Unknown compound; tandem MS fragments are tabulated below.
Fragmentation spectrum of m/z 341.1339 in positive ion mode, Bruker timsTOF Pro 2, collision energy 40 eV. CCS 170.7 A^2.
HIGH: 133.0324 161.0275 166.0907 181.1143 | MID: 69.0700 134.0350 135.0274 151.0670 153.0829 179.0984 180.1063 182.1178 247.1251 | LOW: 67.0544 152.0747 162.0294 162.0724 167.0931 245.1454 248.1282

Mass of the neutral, [M+H]+ basis: 341.1339 - 1.0073 = 340.1266 Da
Elemental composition C16H21FN2O3S (+2.7 ppm, RDBE 7), picked from 69 formulas within 10 ppm.
Assigned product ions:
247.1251 C14H16FN2O+, loss of C2H6O2S
181.1143 C10H14FN2+, loss of C6H8O3S
179.0984 C10H12FN2+, loss of C6H10O3S
161.0275 C6H9O3S+, loss of C10H13FN2
153.0829 C8H10FN2+, loss of C8H12O3S
151.0670 C8H8FN2+, loss of C8H14O3S
133.0324 C5H9O2S+, loss of C11H13FN2O
69.0700 C5H9+, loss of C11H13FN2O3S
67.0544 C5H7+, loss of C11H15FN2O3S
Pretty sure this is CN1CCCN(C(=O)CC2CCS(=O)(=O)C2)c2cc(F)ccc21 - formula checks out as C16H21FN2O3S.
